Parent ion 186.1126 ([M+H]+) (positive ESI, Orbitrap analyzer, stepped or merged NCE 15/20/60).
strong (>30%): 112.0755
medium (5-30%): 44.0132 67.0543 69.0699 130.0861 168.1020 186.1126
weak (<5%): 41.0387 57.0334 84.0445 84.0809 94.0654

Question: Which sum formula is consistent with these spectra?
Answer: C9H15NO3
Question: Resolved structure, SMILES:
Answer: CCC(=O)NC1CCC(C(=O)O)C1
